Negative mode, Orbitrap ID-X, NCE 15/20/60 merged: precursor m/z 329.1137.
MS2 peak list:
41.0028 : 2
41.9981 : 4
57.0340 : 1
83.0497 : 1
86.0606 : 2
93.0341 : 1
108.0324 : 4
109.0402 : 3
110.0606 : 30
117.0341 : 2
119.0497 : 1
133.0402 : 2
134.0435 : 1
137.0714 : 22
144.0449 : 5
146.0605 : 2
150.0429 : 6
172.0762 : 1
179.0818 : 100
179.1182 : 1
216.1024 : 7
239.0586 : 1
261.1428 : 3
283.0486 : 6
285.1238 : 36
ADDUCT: [M-H]-
NEUTRAL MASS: 330.1216
PRECURSOR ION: C17H17N2O5-
FRAGMENTS: 285.1238 C16H17N2O3-, 283.0486 C15H9NO5-, 179.0818 C9H11N2O2-, 137.0714 C7H9N2O-, 110.0606 C6H8NO-
NEUTRAL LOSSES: CO2 (carbon dioxide) to 285.1238
DIAGNOSTIC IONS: 41.9981 = cyanate
FORMULA: C17H18N2O5
RDBE: 10
GROUPS: carboxylic acid; amide; benzene ring
SMILES: CCCc1nc(C(=O)N2CCOc3ccccc3C2C(=O)O)co1
